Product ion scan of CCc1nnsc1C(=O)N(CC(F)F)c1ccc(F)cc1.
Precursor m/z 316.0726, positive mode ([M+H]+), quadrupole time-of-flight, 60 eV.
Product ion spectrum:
(83.0299,10%), (95.0297,40%), (107.0297,8%) <C7H4F+>, (109.0327,33%) <C6H4FN+>, (122.0408,10%), (123.0442,10%), (124.0561,100%) <C7H7FN+>, (127.0359,92%)
(134.0405,24%) <C8H5FN+>, (137.0276,61%) <C7H4FNO+>, (154.0468,28%) <C8H6F2N+>, (174.0530,10%) <C8H7F3N+>
CCS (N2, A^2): 165.0
